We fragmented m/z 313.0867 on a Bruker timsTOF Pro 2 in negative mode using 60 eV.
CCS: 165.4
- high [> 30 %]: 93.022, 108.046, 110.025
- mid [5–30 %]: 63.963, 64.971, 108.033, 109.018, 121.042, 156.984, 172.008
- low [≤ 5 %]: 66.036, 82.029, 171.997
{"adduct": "[M-H]-", "formula": "C13H18N2O5S", "smiles": "COc1cncc(S(=O)(=O)N2CCCCC2CC(=O)O)c1"}
